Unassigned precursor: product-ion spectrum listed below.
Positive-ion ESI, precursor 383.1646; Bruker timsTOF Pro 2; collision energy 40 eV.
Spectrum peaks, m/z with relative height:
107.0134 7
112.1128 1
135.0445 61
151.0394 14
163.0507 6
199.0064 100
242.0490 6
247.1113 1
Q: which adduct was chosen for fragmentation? [M+H]+. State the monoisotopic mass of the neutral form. 382.1562. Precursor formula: C18H27N2O5S+. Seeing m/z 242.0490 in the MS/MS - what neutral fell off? C8H15NO. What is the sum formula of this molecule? C18H26N2O5S. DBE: 7. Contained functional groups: amide, sulfonamide, benzene ring, piperidine. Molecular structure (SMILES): C1COc2ccc(S(=O)(=O)N(C)CC(=O)N3CCCCC3CC)cc2O1.
